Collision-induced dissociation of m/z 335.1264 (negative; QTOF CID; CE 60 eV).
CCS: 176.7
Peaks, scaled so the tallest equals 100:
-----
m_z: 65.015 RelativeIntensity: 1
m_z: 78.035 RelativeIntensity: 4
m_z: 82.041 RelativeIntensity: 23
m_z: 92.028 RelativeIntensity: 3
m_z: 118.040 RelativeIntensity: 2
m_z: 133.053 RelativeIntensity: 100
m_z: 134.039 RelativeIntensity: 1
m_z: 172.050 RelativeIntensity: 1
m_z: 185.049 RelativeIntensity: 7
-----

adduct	[M-H]-
formula	C17H16N6O2
smiles	O=C(Nc1ccnc2ccnn12)C1CC(=O)N(Cc2ccccn2)C1
